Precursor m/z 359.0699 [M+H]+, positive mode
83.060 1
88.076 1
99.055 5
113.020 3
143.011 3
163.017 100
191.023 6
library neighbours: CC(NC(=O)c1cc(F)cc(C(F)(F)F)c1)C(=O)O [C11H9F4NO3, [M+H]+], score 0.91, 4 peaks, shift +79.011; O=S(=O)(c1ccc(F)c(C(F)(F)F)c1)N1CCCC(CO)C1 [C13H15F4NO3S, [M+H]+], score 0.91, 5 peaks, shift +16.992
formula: C12H14F4N2O4S
fragments: 163.017 C4H7N2O3S+, 143.011 C7H2F3+, 99.055 C4H7N2O+
name: 2-[N-(2-methoxyethyl)-4-fluoro-3-(trifluoromethyl)benzenesulfonamido]acetamide
smiles: COCCN(CC(N)=O)S(=O)(=O)c1ccc(F)c(C(F)(F)F)c1
instrument: Bruker timsTOF Pro 2
collision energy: 60 eV
ccs: 172.3
